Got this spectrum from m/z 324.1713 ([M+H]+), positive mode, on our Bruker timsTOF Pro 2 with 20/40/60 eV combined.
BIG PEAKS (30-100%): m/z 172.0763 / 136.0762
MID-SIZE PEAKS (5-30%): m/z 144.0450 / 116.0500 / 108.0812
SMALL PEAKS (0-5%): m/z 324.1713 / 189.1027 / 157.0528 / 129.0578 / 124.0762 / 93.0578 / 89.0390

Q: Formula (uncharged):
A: C19H21N3O2
Q: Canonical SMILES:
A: c1cccc2c1c(C(=O)NCc1c(C)cc(C)[nH]c1=O)cn2CC
